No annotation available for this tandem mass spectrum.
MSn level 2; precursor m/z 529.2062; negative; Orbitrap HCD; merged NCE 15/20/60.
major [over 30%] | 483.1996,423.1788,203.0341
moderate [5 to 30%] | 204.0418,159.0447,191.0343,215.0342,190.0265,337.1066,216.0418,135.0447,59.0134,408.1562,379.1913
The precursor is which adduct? [M+HCOO]-
Molecular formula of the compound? C27H32O8
Identified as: Chrodrimanin B
Resolved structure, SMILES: CC(=O)OC1c2c3c(cc(O)c2C(=O)OC1C)OC1(C)C(O)CC2C(C)(C)C(=O)C=CC2(C)C1C3
